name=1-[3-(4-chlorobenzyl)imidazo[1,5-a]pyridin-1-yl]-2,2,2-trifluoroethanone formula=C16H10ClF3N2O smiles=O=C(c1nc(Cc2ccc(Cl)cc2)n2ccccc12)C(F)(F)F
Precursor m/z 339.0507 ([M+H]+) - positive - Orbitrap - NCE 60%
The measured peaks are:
(68.0491 10);(79.0413 3);(96.0441 2);(119.0362 33);(124.0387 2);(125.0149 100);(130.0522 15) C8H6N2+;(137.0149 5);(137.0466 2);(160.0361 3);(205.0755 6) C14H9N2+;(206.0837 8) C14H10N2+;(214.0414 18);(227.0423 18) C10H6F3N2O+;(234.0794 2);(241.0522 12) C14H10ClN2+;(242.0361 2);(269.0470 27) C15H10ClN2O+;(287.0580 13)
